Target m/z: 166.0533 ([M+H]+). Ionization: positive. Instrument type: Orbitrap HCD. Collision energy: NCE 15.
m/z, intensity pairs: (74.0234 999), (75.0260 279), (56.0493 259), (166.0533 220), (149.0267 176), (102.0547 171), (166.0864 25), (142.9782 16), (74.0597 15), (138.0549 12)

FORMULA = C5H11NO3S
GROUPS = carboxylic acid; primary amine
SMILES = C[S+]([O-])CCC(N)C(=O)O
REPORTED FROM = Bombyx mori
